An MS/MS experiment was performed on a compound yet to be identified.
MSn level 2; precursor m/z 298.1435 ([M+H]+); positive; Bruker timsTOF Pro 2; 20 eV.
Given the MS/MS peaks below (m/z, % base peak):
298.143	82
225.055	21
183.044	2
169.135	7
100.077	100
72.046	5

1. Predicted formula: C13H20ClN5O
2. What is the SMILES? CCN(CC)C(=O)N1CCN(c2ncncc2Cl)CC1
